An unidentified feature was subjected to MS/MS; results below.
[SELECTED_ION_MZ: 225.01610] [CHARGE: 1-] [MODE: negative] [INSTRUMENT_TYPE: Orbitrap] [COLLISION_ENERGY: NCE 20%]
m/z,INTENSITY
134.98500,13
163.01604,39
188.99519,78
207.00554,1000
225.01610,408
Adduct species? [M-H]-. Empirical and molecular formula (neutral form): C6H11O7P. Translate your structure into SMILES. O=C(O)CCC(CP(=O)(O)O)C(=O)O.
